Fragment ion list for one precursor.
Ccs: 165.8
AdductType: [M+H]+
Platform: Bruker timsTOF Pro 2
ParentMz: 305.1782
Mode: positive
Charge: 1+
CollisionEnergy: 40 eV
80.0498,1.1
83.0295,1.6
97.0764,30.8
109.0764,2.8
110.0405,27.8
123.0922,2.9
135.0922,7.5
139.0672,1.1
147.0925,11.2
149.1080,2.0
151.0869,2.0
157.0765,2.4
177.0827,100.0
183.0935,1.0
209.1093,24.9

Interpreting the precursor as [M+H]+ gives M = 305.1782 - 1.0073, i.e. 304.1709 Da.
Mass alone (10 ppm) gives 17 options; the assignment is C16H21FN4O, error +3.2 ppm, RDBE 8.
Assigned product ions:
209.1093 C11H14FN2O+, loss of C5H8N2
177.0827 C10H10FN2+, loss of C6H12N2O
135.0922 C8H11N2+, loss of C8H11FN2O
110.0405 C6H5FN+, loss of C10H17N3O
97.0764 C5H9N2+, loss of C11H13FN2O
Assigned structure COC1CC(c2nc(C)c(C)[nH]2)N(Cc2ccncc2F)C1; molecular formula C16H21FN4O.
